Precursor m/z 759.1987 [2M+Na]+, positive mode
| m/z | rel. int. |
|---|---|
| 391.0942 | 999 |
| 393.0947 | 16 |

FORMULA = C16H20N2O6S
PRECURSOR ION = C32H40N4NaO12S2+
INSTRUMENT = Bruker timsTOF Pro 2
COLLISION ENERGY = 40 eV
CCS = 263.7
